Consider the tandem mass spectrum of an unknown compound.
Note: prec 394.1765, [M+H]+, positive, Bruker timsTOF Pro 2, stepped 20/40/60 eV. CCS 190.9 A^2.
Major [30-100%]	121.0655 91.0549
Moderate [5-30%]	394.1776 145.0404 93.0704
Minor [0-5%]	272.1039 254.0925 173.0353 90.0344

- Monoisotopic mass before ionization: 393.1689
- Which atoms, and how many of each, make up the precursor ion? C22H24N3O4+
- Product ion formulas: 272.1039 C14H14N3O3+, 145.0404 C8H5N2O+, 121.0655 C8H9O+, 93.0704 C7H9+, 91.0549 C7H7+
- Peak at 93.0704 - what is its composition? C7H9+
- What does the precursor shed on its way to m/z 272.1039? C8H10O
- What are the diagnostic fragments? 91.0549 = benzyl/tropylium
- Proposed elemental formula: C22H23N3O4
- What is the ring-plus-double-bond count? 13
- Which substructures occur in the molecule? amide; methoxy; benzene ring; piperidine
- Proposed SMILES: c1(OC)ccccc1COC1CCN(C(=O)c2n[nH]c3ccccc3c2=O)CC1
- Name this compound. 3-{4-[(2-methoxyphenyl)methoxy]piperidine-1-carbonyl}-1,4-dihydrocinnolin-4-one
